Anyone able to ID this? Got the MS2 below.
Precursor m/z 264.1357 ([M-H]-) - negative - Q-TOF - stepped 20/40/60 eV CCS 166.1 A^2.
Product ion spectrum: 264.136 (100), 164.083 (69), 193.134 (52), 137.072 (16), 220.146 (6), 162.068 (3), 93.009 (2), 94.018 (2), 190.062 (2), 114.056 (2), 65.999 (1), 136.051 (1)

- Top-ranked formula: C13H19N3O3
- Substructure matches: carboxylic acid, amide, pyrrolidine, pyrazole
- Connectivity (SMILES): CC(C)(C)n1cc(C(=O)N2CCCC2C(=O)O)cn1
- Name: (2R)-1-(1-tert-butyl-1H-pyrazole-4-carbonyl)pyrrolidine-2-carboxylic acid
